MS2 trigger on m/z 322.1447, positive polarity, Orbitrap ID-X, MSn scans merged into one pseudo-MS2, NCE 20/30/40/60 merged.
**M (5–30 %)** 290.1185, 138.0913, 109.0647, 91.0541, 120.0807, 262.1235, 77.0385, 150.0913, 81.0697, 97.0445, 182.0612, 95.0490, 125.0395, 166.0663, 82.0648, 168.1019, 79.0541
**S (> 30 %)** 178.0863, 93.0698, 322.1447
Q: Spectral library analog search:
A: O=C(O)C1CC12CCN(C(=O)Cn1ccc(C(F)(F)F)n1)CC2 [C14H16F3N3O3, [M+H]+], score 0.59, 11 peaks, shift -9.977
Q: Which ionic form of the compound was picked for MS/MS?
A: [M+H]+
Q: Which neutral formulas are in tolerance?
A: C17H20FNO4 (-0.7 ppm), C18H21F2NS (+3.6 ppm), C7H22Cl2FN9 (+4.7 ppm); 23 CHNOPSFCl formulas within 5 ppm
Q: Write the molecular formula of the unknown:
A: C17H20FNO4
Q: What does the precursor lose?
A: CH4O (methanol) to 290.1185
Q: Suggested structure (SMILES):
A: COC(=O)C1CC12CCN(C(=O)COc1ccc(F)cc1)CC2
